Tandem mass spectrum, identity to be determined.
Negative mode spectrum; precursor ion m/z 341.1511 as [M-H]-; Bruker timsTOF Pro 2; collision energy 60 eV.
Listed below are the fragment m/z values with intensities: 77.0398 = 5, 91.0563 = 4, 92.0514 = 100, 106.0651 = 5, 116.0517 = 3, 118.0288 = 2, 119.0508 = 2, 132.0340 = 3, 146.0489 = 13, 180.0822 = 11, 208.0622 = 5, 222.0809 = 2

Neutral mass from [M-H]-: 341.1511 + 1.0073 = 342.1584 Da.
A 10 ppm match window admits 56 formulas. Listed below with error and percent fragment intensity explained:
C19H22N2O4 +1.2 ppm, 100%
C20H18N6 -2.7 ppm, 100%
C12H19FN8O3 +5.7 ppm, 100%
C17H19FN6O -6.0 ppm, 100%
Peak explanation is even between C19H22N2O4 and C20H18N6. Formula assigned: C19H22N2O4 (+1.2 ppm, RDBE 10).
Here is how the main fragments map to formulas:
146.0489 C8H6N2O-, loss of C11H15O3
116.0517 C8H6N-, loss of C11H15NO4
106.0651 C7H8N-, loss of C12H13NO4
92.0514 C6H6N-, loss of C13H15NO4
91.0563 C7H7-, loss of C12H14N2O4
77.0398 C6H5-, loss of C13H16N2O4
Output: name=5-[benzyl(2-hydroxy-2-methylpropyl)carbamoyl]-6-methylpyridine-3-carboxylic acid; formula=C19H22N2O4; smiles=Cc1ncc(C(=O)O)cc1C(=O)N(Cc1ccccc1)CC(C)(C)O
